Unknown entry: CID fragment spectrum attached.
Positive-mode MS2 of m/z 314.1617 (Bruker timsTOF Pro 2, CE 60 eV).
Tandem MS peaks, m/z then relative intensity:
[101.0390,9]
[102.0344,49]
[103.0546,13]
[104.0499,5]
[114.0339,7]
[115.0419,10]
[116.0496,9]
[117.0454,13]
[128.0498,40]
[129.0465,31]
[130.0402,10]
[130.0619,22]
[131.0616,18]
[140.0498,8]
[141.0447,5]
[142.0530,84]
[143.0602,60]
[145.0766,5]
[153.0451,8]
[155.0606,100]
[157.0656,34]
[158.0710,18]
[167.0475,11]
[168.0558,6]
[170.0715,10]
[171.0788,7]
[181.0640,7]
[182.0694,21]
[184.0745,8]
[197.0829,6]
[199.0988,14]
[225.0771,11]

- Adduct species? [M+H]+
- Monoisotopic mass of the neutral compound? 313.1539
- Parent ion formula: C16H20N5O2+
- Assign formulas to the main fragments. 199.0988 C11H11N4+, 155.0606 C10H7N2+, 102.0344 C7H4N+
- Elemental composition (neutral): C16H19N5O2
- Total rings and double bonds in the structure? 10
- In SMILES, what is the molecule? CCC(CO)NC(=O)Nc1cc(C)n(-c2cccc(C#N)c2)n1
